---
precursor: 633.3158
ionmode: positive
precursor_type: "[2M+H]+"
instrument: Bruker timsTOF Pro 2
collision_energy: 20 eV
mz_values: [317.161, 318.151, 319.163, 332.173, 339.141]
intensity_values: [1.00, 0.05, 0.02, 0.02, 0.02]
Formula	C16H20N4O3
Fragments	317.161 C16H21N4O3+
